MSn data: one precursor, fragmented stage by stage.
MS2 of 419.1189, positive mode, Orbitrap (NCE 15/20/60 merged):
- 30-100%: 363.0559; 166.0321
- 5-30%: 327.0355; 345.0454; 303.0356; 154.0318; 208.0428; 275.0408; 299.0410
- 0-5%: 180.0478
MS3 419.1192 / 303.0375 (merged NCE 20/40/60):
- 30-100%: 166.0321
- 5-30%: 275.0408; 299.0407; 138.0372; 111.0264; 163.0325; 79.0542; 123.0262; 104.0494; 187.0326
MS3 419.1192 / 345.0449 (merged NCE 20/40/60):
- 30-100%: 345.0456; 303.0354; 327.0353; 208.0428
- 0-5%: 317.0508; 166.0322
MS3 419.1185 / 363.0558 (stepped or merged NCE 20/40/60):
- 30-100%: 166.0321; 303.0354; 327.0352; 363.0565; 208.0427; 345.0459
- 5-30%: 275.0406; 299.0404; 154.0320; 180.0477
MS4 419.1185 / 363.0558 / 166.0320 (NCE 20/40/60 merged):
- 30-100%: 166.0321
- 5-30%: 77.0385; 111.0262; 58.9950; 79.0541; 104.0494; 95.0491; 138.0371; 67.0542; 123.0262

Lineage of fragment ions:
C21H24ClN2O3S+, minus C6H12O2 gives C15H12ClN2OS+
C21H24ClN2O3S+, minus C4H10O gives C17H14ClN2O2S+
C21H24ClN2O3S+, minus C4H8 gives C17H16ClN2O3S+, minus C9H8ClNO2 gives C8H8NOS+
Adduct: [M+H]+
Formula: C21H23ClN2O3S
Smiles: Cc1sc2c(c1C)C(c1ccc(Cl)cc1)=NC(CC(=O)OC(C)(C)C)C(=O)N2
